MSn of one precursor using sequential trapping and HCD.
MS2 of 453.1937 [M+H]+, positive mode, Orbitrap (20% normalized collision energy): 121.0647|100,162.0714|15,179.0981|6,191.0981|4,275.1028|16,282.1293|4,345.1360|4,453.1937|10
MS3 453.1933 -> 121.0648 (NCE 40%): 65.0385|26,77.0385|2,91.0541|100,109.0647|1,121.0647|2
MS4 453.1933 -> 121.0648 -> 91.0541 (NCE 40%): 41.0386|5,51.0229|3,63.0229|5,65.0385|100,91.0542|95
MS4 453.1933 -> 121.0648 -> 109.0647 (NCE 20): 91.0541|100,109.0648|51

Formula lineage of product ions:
C24H26FN4O4+ -(C16H17FN4O3)-> C8H9O+ -(CH2O)-> C7H7+
C24H26FN4O4+ -(C16H17FN4O3)-> C8H9O+ -(C)-> C7H9O+
Question: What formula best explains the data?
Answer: C24H25FN4O4
Question: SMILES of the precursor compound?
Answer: COc1ccccc1CN1C(=O)NC(CCC(=O)NCCc2c[nH]c3ccc(F)cc23)C1=O
